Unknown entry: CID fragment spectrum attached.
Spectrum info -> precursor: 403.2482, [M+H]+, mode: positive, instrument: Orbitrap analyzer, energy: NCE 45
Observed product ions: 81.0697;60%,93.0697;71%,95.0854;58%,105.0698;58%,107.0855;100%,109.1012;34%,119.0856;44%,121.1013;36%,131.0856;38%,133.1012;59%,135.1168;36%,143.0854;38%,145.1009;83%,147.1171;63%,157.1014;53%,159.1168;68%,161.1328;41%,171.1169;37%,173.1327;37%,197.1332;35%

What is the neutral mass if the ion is [M+H]+? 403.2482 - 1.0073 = 402.2409 Da.
Elemental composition C24H34O5 (+0.7 ppm, RDBE 8), picked from 30 formulas within 5 ppm.
Given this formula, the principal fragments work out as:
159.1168 C12H15+, loss of C12H20O5
147.1171 C11H15+, loss of C13H20O5
145.1009 C11H13+, loss of C13H22O5
133.1012 C10H13+, loss of C14H22O5
107.0855 C8H11+, loss of C16H24O5
93.0697 C7H9+, loss of C17H26O5
81.0697 C6H9+, loss of C18H26O5
Class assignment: Lipids and lipid-like molecules > Steroids and steroid derivatives > Steroid lactones
Most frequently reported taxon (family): Bufonidae
Assigned: Gamabufotalin / C24H34O5 / CC12CCC(O)CC1CCC1C2C(O)CC2(C)C(c3ccc(=O)oc3)CCC12O
